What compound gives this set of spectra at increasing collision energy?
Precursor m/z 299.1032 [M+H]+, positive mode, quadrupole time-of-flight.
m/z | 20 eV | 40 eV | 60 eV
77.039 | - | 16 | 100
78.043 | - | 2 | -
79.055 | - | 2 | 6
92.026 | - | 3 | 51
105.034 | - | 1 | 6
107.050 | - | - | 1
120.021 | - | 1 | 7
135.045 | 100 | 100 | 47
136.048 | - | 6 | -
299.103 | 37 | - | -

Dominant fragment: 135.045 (C8H7O2+) at low energy, 77.039 (C6H5+) at high energy.
Fragments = 135.045 C8H7O2+, 92.026 C6H4O+, 77.039 C6H5+
Formula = C16H14N2O4
Smiles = COc1ccccc1C(=O)Nc1ccc2c(c1)OCC(=O)N2
